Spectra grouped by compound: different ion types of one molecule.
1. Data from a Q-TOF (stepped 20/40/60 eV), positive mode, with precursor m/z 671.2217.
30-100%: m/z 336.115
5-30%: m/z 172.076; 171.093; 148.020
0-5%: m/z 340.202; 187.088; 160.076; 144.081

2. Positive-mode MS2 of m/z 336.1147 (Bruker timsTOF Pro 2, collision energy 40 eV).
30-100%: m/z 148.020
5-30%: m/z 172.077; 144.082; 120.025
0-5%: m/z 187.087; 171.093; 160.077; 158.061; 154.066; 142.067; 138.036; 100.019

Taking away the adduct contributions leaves 335.1072 from 671.2217 as [2M+H]+, 335.1074 from 336.1147 as [M+H]+.
{"formula": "C19H14FN3O2", "fragments": "from the [2M+H]+ precursor, 336.115 C19H15FN3O2+", "smiles": "c1cccc2c1C1(CCN(C(=O)c3ccc(F)c(C#N)c3)C1)C(=O)N2"}
